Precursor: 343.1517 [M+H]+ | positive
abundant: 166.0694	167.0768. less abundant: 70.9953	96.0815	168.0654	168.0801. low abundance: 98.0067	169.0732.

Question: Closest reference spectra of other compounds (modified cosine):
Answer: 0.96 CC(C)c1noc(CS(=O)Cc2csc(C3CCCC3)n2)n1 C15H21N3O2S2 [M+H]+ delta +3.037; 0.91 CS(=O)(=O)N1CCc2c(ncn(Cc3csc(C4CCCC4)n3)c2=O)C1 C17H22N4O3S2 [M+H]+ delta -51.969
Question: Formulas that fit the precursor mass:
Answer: C14H20F2N6S (+1.8 ppm), C16H26N2O2S2 (+2.5 ppm), C13H28ClN2O4P (-9.1 ppm); 60 CHNOPSFCl formulas within 10 ppm
Question: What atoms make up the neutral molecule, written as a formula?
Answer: C16H26N2O2S2
Question: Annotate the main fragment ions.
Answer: 167.0768 C9H13NS+; 166.0694 C9H12NS+; 96.0815 C6H10N+
Question: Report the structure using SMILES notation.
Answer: CCC(C)(C)NC(=O)CS(=O)Cc1csc(C2CCCC2)n1
Question: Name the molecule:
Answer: 2-[(2-cyclopentyl-1,3-thiazol-4-yl)methanesulfinyl]-N-(2-methylbutan-2-yl)acetamide
Question: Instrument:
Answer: Bruker timsTOF Pro 2
Question: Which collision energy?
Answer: 40 eV
Question: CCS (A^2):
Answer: 181.2
